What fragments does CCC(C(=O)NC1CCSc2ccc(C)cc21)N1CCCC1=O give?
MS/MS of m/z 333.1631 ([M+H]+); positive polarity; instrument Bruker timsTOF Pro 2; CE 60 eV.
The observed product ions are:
130.0781 100 C10H10+
129.0702 50 C10H9+
115.0545 30 C9H7+
148.0346 24 C9H8S+
126.0918 17 C7H12NO+
128.0623 14 C10H8+
147.0271 13 C9H7S+
163.0583 11 C10H11S+
159.0444 6
127.0547 6 C10H7+
119.0854 4 C9H11+
Collision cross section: 180.6
